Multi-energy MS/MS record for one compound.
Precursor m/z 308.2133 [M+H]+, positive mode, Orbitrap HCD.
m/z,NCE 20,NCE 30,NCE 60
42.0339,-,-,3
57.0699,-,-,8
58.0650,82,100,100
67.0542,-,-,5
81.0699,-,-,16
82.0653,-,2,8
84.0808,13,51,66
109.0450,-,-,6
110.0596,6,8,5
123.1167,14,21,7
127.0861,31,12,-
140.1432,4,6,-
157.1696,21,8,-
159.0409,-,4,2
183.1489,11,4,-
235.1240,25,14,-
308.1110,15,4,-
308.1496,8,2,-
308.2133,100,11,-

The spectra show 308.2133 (C17H27FN3O+) as the strongest signal at low energy, with 58.0650 (C3H8N+) taking its place at high energy.
Q: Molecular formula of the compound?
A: C17H26FN3O
Q: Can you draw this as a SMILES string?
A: CC1(C)CC(NC(=O)NCc2cccc(F)c2)CC(C)(C)N1
